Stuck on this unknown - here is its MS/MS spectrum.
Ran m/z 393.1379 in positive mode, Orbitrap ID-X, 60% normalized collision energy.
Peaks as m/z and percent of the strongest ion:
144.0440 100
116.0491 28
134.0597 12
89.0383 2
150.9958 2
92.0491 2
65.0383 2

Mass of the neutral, [M+H]+ basis: 393.1379 - 1.0073 = 392.1306 Da
Formula: C21H20N4O2S, -0.2 ppm, RDBE 14 (one of 74 candidates at 5 ppm).
So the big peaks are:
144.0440 C9H6NO+, loss of C12H15N3OS
134.0597 C8H8NO+, loss of C13H13N3OS
116.0491 C8H6N+, loss of C13H15N3O2S
These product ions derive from O=C(c1cc2ccccn2c1)N1CCCC(Cc2nc(-c3ccsc3)no2)C1, molecular formula C21H20N4O2S.
